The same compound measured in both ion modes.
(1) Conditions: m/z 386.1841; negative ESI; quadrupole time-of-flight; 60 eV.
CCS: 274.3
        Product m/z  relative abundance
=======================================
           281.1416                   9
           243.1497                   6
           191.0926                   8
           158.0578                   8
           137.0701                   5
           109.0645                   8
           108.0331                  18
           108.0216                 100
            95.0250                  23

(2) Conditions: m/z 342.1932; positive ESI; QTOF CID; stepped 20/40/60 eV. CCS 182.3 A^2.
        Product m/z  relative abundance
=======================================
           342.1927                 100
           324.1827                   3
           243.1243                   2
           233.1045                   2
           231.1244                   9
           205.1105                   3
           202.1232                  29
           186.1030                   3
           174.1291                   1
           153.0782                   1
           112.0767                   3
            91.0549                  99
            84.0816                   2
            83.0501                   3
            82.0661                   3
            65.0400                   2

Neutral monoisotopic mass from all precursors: 341.1859 from 386.1841 as [M+HCOO]-; 341.1859 from 342.1932 as [M+H]+.
- Neutral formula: C18H23N5O2
- Fragment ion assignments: from the [M+HCOO]- precursor, 281.1416 C16H17N4O-; 191.0926 C9H11N4O-; 109.0645 C7H9O-; 108.0216 C4H2N3O-; 95.0250 C4H3N2O-
- Can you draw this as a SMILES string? CC1CN(Cc2ccccc2)CC1C(=O)Nc1cnn(CC(N)=O)c1
